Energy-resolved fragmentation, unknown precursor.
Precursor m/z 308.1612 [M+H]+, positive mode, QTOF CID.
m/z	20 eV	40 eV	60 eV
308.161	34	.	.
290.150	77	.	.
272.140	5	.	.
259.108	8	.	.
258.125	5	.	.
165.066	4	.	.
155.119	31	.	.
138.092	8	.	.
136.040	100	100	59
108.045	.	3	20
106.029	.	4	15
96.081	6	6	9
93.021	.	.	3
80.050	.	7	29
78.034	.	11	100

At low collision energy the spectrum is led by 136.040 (C7H6NO2+); at high energy, 78.034 (C5H4N+) takes over.
Which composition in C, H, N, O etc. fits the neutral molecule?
C15H21N3O4
Proposed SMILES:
CNC(=O)CC1(O)CCCN(C(=O)c2cccnc2OC)C1
